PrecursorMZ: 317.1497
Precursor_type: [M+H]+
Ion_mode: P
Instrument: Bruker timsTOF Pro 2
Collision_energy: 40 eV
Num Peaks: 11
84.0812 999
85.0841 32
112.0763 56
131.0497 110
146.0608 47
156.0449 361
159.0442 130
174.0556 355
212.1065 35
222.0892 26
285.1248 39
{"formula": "C17H20N2O4", "groups": "amide; lactam; methoxy; benzene ring; furan", "smiles": "COCc1c(C(=O)NC2CCCCNC2=O)oc2ccccc12", "name": "3-(methoxymethyl)-N-(2-oxoazepan-3-yl)-1-benzofuran-2-carboxamide"}
